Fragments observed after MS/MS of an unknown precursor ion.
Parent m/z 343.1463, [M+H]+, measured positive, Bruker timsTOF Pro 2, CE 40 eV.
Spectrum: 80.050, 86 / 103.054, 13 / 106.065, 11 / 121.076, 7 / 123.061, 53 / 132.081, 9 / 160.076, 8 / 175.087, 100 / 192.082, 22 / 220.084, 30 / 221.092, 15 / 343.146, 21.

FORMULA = C19H19FN2O3
NAME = 1-[2-(4-fluorophenyl)ethyl]-6-oxo-2-(pyridin-4-yl)piperidine-3-carboxylic acid
SMILES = O=C(O)C1CCC(=O)N(CCc2ccc(F)cc2)C1c1ccncc1
